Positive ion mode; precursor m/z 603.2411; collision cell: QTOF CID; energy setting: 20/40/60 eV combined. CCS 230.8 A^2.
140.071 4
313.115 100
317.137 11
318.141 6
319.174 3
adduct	[2M+Na]+
formula	C15H18N2O4
smiles	CNC(=O)C1(C(=O)N(C)Cc2ccc(C(=O)O)cc2)CC1
name	4-({N-methyl-1-[1-(methylcarbamoyl)cyclopropyl]formamido}methyl)benzoic acid
